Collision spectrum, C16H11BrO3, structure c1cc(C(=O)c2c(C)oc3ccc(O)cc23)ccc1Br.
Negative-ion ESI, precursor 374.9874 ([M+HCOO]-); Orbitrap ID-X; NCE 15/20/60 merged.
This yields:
MZ | intensity | ion
:-: | :-: | :-:
44.9976 | 533 | 
78.9182 | 988 | Br-
328.9818 | 999 | C16H10BrO3-
